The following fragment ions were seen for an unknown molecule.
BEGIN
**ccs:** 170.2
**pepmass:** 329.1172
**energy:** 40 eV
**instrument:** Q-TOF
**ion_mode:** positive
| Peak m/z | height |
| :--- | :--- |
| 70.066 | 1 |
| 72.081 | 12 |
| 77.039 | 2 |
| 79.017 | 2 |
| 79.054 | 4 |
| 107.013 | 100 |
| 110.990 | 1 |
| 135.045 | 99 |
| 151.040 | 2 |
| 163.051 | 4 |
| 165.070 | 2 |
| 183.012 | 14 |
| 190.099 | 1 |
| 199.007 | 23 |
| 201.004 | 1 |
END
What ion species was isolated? [M+H]+. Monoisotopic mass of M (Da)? 328.1093. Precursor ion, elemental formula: C14H21N2O5S+. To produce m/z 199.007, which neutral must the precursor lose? C6H14N2O. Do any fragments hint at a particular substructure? 77.039 = phenyl, 72.081 = valine immonium. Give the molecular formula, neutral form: C14H20N2O5S. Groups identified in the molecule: amide, sulfonamide, benzene ring. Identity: (2S)-2-(2,3-dihydro-1,4-benzodioxine-5-sulfonamido)-N,3-dimethylbutanamide. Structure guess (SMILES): CNC(=O)C(NS(=O)(=O)c1cccc2c1OCCO2)C(C)C.
